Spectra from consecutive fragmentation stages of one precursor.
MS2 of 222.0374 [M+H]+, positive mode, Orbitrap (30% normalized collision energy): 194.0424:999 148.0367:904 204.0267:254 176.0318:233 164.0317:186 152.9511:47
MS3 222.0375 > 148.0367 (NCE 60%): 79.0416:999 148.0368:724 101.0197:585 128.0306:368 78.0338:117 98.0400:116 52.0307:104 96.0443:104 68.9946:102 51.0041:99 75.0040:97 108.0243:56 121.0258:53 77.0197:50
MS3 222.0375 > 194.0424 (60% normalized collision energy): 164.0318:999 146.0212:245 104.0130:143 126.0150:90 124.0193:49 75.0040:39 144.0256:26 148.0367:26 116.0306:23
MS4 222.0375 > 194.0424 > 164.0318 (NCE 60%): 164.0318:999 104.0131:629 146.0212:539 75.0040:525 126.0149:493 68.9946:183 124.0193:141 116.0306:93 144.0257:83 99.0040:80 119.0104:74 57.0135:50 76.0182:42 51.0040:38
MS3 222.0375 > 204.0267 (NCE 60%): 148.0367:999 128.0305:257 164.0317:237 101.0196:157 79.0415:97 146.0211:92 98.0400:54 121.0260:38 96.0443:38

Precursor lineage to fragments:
C8H7F3NO3+ -(C2H2O3)-> C6H5F3N+
C8H7F3NO3+ -(CO)-> C7H7F3NO2+ -(CH2O)-> C6H5F3NO+
C8H7F3NO3+ -(H2O)-> C8H5F3NO2+
- Deduce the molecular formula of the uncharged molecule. C8H6F3NO3
- SMILES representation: O=C(O)Cn1cc(C(F)(F)F)ccc1=O
